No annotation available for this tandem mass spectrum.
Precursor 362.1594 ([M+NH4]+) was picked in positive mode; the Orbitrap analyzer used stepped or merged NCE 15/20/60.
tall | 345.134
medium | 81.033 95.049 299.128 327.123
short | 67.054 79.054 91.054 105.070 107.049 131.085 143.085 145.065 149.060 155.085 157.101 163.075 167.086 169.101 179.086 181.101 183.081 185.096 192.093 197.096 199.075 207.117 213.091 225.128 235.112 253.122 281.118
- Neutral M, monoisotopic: 344.1260
- Precursor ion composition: C19H24NO6+
- Which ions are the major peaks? 345.134 C19H21O6+; 327.123 C19H19O5+; 299.128 C18H19O4+
- Peak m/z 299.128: C18H19O4+
- Neutral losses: H3N (ammonia from the adduct) to 345.134
- Identify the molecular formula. C19H20O6
- How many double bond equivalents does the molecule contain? 10
- Class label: Organoheterocyclic compounds > Lactones > Gamma butyrolactones
- Biosynthetic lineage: Terpenoids; Diterpenoids; Colensane and Clerodane diterpenoids
- Which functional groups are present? lactone; alcohol; furan
- Enter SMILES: CC1C(O)C2OC(=O)C3=C2C(CCC3)C12CC(c1ccoc1)OC2=O
- Record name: Teucrin A
